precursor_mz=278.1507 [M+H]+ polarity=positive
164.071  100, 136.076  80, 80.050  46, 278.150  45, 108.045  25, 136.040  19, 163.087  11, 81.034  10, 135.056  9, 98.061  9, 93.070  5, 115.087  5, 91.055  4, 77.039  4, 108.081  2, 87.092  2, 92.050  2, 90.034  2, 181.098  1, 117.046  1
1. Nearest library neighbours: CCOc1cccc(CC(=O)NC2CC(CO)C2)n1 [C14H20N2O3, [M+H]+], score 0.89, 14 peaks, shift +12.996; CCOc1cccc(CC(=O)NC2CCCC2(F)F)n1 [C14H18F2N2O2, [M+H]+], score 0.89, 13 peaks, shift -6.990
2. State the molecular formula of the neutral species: C14H19N3O3
3. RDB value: 7
4. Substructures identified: amide, lactam, pyridine
5. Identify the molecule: 2-(6-ethoxypyridin-2-yl)-N-(3-methyl-2-oxopyrrolidin-3-yl)acetamide
6. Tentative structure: CCOc1cccc(CC(=O)NC2(C)CCNC2=O)n1
7. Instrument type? Bruker timsTOF Pro 2
8. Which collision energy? stepped 20/40/60 eV
9. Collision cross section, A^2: 163.7
